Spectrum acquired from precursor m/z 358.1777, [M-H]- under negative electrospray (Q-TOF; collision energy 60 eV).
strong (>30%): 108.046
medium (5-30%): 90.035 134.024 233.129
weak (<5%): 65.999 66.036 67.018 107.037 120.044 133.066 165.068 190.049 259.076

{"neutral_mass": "359.1845", "precursor_ion": "C19H24N3O4-", "formula": "C19H25N3O4", "rdbe": "9", "smiles": "CN1CC(C(=O)Nc2ccc(C(=O)NC3CCCCC3)c(O)c2)CC1=O"}
